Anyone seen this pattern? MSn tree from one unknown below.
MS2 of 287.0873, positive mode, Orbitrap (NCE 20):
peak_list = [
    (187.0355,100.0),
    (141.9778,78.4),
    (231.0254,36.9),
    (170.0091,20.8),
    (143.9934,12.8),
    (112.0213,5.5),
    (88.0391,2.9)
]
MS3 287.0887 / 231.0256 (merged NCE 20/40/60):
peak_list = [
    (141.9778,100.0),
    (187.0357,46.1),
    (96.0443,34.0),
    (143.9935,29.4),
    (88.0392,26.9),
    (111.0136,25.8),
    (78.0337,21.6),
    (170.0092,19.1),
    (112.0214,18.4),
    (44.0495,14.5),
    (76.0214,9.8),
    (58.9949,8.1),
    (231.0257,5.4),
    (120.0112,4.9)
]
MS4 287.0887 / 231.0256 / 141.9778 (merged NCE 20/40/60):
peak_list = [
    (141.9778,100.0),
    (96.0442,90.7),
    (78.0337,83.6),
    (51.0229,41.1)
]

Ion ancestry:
C12H19N2O2S2+, minus C4H8 gives C8H11N2O2S2+, minus C3H7NO2 gives C5H4NS2+
adduct: [M+H]+
formula: C12H18N2O2S2
smiles: O=C(NCCSSc1ccccn1)OC(C)(C)C
